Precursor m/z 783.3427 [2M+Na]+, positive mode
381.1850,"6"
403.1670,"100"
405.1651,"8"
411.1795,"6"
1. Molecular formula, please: C19H28N2O4S
2. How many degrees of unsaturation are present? 7
3. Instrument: Bruker timsTOF Pro 2
4. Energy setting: 40 eV
5. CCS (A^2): 266.2
